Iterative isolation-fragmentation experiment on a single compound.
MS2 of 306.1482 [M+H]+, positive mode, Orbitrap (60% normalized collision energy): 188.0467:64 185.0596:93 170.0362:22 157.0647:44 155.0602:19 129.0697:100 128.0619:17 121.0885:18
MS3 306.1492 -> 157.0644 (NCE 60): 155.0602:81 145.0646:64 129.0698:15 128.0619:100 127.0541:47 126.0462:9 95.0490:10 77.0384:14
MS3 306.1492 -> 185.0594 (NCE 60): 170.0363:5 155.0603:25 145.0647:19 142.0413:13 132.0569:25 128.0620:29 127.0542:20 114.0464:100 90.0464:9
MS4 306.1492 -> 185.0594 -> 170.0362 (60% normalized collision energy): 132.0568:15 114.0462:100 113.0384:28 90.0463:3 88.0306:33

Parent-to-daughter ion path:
C20H20NO2+ -(C9H11NO)-> C11H9O+
C20H20NO2+ -(C8H11N)-> C12H9O2+ -(CH3)-> C11H6O2+
Proposed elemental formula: C20H19NO2. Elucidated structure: c1(C)ccc(NC(=O)c2ccc3ccccc3c2OC)c(C)c1. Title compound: N-(2,4-dimethylphenyl)-1-methoxy-2-naphthamide.
